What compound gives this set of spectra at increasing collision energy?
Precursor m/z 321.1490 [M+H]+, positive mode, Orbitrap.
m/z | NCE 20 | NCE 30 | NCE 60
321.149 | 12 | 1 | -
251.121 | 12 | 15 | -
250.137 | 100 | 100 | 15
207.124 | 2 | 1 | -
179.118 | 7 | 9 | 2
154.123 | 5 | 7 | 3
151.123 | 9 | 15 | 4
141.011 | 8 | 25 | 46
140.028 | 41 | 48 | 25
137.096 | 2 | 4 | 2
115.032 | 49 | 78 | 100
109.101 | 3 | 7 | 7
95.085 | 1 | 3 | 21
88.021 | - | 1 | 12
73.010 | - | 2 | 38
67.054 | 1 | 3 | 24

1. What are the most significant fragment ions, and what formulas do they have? 251.121 C13H19N2OS+, 141.011 C5H5N2OS+, 115.032 C4H7N2S+, 95.085 C7H11+, 67.054 C5H7+
2. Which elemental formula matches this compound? C14H20N6OS
3. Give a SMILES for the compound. Cc1cnc(NC(=O)CC2(Cn3cnnn3)CCCCC2)s1
